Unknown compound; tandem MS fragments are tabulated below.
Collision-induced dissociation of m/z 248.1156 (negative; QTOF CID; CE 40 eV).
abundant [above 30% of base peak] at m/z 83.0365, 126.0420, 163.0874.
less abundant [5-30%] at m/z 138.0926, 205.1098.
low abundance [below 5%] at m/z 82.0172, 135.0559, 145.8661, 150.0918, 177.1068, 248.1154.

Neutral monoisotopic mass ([M-H]-): 248.1156 + 1.0073 = 249.1229 Da
The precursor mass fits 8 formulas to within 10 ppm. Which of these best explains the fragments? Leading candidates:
C11H15N5O2 +1.2 ppm, 98%
C8H16FN5O3 -3.4 ppm, 96%
C6H16ClN9 +4.6 ppm, 91%
Tied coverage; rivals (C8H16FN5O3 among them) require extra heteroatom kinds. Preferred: C11H15N5O2, +1.2 ppm, RDBE 7.
With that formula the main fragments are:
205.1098 C10H13N4O-, loss of isocyanic acid (CHNO)
138.0926 C8H12NO-, loss of C3H2N4O
126.0420 C3H4N5O-, loss of C8H10O
83.0365 C2H3N4-, loss of C9H11NO2
What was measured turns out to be NC(=O)c1[nH]nnc1NC(=O)CC1C=CCCC1, i.e. C11H15N5O2.
